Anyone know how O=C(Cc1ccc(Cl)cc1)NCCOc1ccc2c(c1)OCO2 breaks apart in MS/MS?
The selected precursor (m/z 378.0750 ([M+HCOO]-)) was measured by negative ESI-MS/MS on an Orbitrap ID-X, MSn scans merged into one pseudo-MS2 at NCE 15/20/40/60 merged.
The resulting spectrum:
44.998 [1000] CHO2-, 108.022 [132], 109.030 [54] C6H5O2-, 137.024 [99] C7H5O3-
